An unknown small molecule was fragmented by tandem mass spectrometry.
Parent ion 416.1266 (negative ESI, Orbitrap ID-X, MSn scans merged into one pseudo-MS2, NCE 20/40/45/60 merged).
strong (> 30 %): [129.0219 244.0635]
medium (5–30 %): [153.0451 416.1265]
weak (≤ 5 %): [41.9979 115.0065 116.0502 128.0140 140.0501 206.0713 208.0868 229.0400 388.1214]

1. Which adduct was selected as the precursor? [M-H]-
2. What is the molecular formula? C23H20ClN5O
3. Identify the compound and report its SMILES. Cc1nn(Cc2cccc(C(=O)NN=Cc3cccc4cccnc34)c2)c(C)c1Cl
